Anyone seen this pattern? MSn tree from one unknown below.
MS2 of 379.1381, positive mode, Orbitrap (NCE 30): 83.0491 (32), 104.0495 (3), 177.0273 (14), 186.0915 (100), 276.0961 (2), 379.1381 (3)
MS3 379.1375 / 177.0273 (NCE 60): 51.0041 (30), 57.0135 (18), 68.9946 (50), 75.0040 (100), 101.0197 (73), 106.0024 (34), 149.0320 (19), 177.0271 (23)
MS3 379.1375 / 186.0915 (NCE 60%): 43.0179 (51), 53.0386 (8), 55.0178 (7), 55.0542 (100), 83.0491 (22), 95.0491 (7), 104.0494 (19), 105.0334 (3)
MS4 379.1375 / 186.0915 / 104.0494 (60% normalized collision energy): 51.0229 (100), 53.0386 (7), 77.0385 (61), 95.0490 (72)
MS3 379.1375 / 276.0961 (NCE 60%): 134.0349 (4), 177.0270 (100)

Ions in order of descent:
C18H18F3N4O2+, minus C12H14N2O gives C6H4F3N2O+
C18H18F3N4O2+, minus C6H6F3N3O gives C12H12NO+
Give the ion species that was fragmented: [M+H]+. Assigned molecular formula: C18H17F3N4O2. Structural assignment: Cc1oc(-c2ccccc2)nc1CCNC(=O)c1cn(C)nc1C(F)(F)F.
